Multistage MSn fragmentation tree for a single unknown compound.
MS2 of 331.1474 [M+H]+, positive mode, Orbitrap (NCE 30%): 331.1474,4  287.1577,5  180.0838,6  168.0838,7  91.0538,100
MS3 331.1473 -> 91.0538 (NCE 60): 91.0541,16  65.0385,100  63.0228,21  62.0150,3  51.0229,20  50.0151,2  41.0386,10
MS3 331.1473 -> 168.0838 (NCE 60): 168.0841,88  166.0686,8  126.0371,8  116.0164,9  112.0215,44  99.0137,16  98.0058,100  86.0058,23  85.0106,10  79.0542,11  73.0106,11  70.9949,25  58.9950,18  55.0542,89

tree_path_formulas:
C18H23N2O2S+ -(C11H16N2O2S)-> C7H7+
C18H23N2O2S+ -(C9H9NO2)-> C9H14NS+
- Based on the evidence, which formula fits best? C18H22N2O2S
- What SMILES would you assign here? O=C(NCc1nc(C2CCCCC2)cs1)OCc1ccccc1
